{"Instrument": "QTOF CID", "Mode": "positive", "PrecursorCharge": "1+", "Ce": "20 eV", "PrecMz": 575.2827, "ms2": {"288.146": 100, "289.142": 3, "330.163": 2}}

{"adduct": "[2M+H]+", "neutral_mass": "287.1382", "formula": "C14H17N5O2"}
